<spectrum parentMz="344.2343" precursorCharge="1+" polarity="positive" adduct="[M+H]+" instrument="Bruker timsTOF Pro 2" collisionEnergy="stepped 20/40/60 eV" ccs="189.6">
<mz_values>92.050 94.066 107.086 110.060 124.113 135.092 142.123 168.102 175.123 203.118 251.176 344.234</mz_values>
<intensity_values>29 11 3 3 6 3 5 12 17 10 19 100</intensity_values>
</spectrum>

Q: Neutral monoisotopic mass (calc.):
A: 343.2260
Q: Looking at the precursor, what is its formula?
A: C20H30N3O2+
Q: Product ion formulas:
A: 251.176 C14H23N2O2+; 175.123 C11H15N2+; 168.102 C9H14NO2+; 94.066 C6H8N+; 92.050 C6H6N+
Q: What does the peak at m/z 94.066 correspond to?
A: C6H8N+
Q: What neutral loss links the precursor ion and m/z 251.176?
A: C6H7N
Q: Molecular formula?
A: C20H29N3O2
Q: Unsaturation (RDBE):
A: 8
Q: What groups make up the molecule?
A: amide; alcohol; tertiary amine; pyridine; piperidine; pyrrolidine
Q: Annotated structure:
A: O=C(C1CCCN(Cc2cccnc2)C1)N1CC2CCC(O)CC2C1
Q: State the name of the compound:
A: 2-{1-[(pyridin-3-yl)methyl]piperidine-3-carbonyl}-octahydro-1H-isoindol-5-ol
